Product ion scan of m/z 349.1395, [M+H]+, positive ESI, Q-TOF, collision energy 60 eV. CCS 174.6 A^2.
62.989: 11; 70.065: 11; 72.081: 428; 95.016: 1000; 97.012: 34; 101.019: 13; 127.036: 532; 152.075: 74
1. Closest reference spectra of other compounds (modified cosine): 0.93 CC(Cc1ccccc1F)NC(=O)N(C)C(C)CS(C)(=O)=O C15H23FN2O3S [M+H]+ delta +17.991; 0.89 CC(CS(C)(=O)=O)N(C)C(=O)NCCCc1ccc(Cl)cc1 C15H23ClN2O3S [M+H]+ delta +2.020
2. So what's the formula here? C15H22F2N2O3S
3. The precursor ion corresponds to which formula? C15H23F2N2O3S+
4. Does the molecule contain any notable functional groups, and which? sulfone; urea; benzene ring; aryl fluoride
5. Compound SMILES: O=S(C)(=O)CC(C)N(C)C(=O)NCC(C)c1ccc(F)c(F)c1
